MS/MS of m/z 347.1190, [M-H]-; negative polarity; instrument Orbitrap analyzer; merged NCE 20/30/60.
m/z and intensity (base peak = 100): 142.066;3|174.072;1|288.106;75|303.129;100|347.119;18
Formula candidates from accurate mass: C11H23F2N2O6P (+0.3 ppm), C17H26Cl2O3 (+1.1 ppm), C10H19F3N4O6 (+1.7 ppm), C21H17FN2O2 (-3.2 ppm), C15H25ClN2O3S (-3.3 ppm); 44 CHNOPSFCl formulas within 5 ppm
MolecularFormula: C21H17FN2O2
Fragment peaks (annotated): 303.129 C20H16FN2-
Which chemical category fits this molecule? Indoles and derivatives / Indolyl carboxylic acids and derivatives
Detected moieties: carboxylic acid; benzene ring; pyridine; indole; aryl fluoride
Structure, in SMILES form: Cc1c(Cc2ccc3ccccc3n2)c2cc(F)ccc2n1CC(=O)O
